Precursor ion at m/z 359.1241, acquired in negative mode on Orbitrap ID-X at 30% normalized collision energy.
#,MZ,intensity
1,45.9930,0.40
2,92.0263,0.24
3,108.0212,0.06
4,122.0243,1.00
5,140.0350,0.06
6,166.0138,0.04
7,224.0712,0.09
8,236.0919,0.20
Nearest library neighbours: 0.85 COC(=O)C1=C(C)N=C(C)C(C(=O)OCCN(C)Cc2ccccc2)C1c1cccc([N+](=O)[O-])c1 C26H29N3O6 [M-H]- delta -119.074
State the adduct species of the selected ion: [M-H]-
Chemical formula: C18H20N2O6
Product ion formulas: 122.0243 C6H4NO2-, 92.0263 C6H4O-, 45.9930 NO2-
Compound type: Pyridines and derivatives / Hydropyridines
What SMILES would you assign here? C1(C)=C(C(=O)OCC)C(c2cccc([N+](=O)[O-])c2)C(C(=O)OC)=C(C)N1
Molecule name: nitrendipine
